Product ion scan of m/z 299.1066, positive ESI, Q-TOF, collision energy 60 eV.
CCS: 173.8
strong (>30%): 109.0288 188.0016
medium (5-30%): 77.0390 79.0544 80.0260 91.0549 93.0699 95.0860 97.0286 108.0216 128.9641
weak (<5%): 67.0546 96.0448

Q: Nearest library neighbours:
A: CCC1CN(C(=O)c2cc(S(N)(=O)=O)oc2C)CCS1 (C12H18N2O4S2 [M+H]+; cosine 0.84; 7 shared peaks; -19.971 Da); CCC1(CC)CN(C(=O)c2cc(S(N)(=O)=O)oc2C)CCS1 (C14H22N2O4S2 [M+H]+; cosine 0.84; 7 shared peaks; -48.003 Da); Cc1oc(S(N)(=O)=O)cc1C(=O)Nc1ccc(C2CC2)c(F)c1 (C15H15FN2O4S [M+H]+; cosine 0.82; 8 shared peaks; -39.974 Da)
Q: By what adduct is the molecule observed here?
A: [M+H]+
Q: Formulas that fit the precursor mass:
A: C13H18N2O4S (+2.0 ppm), C12H23ClO4S (-4.1 ppm), C10H16F2N2O6 (+5.6 ppm); 43 CHNOPSFCl formulas within 10 ppm
Q: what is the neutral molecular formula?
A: C13H18N2O4S
Q: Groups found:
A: amide, sulfonamide, furan
Q: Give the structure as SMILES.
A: Cc1oc(S(N)(=O)=O)cc1C(=O)NCC1CC=CCC1
